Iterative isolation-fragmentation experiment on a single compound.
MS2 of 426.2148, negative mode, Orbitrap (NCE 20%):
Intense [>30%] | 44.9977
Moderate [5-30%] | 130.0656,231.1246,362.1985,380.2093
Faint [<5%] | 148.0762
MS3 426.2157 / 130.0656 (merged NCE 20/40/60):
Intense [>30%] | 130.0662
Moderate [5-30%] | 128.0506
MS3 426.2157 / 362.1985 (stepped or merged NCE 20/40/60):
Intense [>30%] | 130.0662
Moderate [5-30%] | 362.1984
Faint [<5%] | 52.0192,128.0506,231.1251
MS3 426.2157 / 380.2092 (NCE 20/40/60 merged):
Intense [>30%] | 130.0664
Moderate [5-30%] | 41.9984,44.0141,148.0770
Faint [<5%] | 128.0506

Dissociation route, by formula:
C22H28N5O4-, minus C13H20N4O4 gives C9H8N-
C22H28N5O4-, minus CH4O3 gives C21H24N5O-
C22H28N5O4-, minus CH2O2 gives C21H26N5O2-
1. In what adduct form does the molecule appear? [M+HCOO]-
2. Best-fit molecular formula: C21H27N5O2
3. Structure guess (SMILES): CN1CCN(c2ccc(CNC(=O)NC3c4ccccc4CC3O)cn2)CC1
